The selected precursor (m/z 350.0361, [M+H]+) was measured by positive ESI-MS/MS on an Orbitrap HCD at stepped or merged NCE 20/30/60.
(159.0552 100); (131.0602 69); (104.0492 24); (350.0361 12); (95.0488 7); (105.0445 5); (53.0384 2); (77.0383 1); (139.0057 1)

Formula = C15H12ClN3O3S
Precursor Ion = C15H13ClN3O3S+
Fragments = 159.0552 C9H7N2O+; 131.0602 C8H7N2+
Smiles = c1(CNS(=O)(=O)c2ccccc2Cl)nccnc1-c1ccco1
